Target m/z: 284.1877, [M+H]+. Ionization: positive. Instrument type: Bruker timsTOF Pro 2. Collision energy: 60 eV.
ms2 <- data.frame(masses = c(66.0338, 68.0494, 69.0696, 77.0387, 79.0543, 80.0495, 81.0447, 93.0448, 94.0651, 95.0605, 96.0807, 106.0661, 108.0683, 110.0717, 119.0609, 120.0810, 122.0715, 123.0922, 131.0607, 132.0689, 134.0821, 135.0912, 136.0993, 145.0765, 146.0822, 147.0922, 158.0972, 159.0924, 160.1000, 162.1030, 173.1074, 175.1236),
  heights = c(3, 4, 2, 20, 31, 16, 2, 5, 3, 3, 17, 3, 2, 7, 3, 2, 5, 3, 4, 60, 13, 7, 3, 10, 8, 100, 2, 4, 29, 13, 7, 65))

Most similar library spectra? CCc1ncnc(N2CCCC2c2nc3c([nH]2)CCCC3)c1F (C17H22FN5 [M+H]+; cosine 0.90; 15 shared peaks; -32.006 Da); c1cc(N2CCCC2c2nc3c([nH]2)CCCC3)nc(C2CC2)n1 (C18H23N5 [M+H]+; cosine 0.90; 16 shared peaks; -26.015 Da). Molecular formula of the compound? C16H21N5. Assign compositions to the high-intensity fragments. 175.1236 C11H15N2+; 173.1074 C11H13N2+; 162.1030 C9H12N3+; 160.1000 C10H12N2+; 147.0922 C9H11N2+; 145.0765 C9H9N2+; 135.0912 C8H11N2+; 132.0689 C8H8N2+. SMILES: n1cnc(N2CCCC2c2nc3c([nH]2)CCCC3)cc1C.
